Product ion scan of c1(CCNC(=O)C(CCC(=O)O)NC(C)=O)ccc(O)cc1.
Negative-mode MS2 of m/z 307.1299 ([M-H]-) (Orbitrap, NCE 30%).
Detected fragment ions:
247.108 100
265.118 68
143.082 49
125.072 39
307.128 35
127.051 28
221.129 26
119.050 26
263.139 25
58.029 17
128.035 10
